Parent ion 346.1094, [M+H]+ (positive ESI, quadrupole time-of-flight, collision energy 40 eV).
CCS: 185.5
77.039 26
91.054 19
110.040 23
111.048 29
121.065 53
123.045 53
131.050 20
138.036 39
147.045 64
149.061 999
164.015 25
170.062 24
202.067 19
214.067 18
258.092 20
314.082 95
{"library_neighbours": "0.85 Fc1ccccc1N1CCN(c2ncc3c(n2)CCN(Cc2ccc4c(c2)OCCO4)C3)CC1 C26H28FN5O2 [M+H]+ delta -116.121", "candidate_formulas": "C18H16FNO5 (+2.5 ppm), C14H21ClN3O3P (+3.5 ppm), C9H21FN5O4PS (-4.2 ppm); 76 CHNOPSFCl formulas within 10 ppm", "formula": "C18H16FNO5", "fragments": "314.082 C17H13FNO4+; 138.036 C7H5FNO+; 123.045 C7H7O2+; 121.065 C8H9O+", "neutral_losses": "CH4O (methanol) to 314.082", "diagnostic_ions": "77.039 = phenyl", "smiles": "COC(=O)c1cc(NC(=O)Cc2ccc3c(c2)OCCO3)ccc1F"}
